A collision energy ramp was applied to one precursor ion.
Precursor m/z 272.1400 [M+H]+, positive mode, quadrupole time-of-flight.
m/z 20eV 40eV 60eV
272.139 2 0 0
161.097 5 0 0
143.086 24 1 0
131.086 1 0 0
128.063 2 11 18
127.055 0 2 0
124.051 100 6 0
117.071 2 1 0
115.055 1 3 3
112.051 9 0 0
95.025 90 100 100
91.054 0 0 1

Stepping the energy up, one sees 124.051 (C5H6N3O+) lose its lead to 95.025 (C4H3N2O+).
1. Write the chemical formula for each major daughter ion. 143.086 C11H11+, 128.063 C10H8+, 124.051 C5H6N3O+, 95.025 C4H3N2O+
2. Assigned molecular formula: C15H17N3O2
3. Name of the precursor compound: N-{[(2R,3S)-2-phenyloxolan-3-yl]methyl}-1H-pyrazole-3-carboxamide
4. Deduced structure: O=C(NCC1CCOC1c1ccccc1)c1cc[nH]n1
